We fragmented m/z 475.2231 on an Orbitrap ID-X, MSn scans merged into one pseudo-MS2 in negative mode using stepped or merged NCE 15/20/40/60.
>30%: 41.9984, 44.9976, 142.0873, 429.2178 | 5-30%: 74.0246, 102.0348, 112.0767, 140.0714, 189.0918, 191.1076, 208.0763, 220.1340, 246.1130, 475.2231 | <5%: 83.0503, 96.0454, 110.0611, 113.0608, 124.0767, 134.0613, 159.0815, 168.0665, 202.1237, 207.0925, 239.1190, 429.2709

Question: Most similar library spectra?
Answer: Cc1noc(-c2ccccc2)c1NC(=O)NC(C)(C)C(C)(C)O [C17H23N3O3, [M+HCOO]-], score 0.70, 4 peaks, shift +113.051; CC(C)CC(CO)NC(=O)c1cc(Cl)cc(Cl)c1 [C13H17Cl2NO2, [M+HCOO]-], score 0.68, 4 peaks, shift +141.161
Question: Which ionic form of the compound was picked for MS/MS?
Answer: [M+HCOO]-
Question: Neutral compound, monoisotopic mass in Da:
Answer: 430.2256
Question: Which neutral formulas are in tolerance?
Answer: C27H30N2O3 (-1.7 ppm), C12H28F6N8O2 (+2.2 ppm), C20H35F4O3P (-2.6 ppm), C24H40Cl2S (+4.9 ppm); 56 CHNOPSFCl formulas within 5 ppm
Question: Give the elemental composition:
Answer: C27H30N2O3
Question: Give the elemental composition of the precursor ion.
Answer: C28H31N2O5-
Question: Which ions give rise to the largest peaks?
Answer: 429.2178 C27H29N2O3-, 246.1130 C14H16NO3-, 220.1340 C13H18NO2-, 142.0873 C7H12NO2-, 41.9984 CNO-
Question: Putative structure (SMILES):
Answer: O=C(NCC(O)(c1ccccc1)C1CCOCC1)NC(c1ccccc1)c1ccccc1
